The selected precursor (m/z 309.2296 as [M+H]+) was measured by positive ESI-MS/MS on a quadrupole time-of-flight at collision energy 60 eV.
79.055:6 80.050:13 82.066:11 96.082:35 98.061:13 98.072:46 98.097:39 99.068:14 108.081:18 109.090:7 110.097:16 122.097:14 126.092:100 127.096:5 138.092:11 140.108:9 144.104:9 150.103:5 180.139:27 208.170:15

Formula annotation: C16H28N4O2. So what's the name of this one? 1-[2-(cyclobutylmethoxy)ethyl]-3-[(4-methyl-4H-1,2,4-triazol-3-yl)methyl]piperidin-3-ol. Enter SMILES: Cn1cnnc1CC1(O)CCCN(CCOCC2CCC2)C1.
